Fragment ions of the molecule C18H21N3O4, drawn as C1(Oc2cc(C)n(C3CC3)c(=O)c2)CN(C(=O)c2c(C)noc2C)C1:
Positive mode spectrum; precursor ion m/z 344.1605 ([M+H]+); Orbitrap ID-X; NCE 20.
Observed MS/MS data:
124.039 228
166.086 68
178.086 79
179.081 212
204.102 59
289.118 56
344.159 999
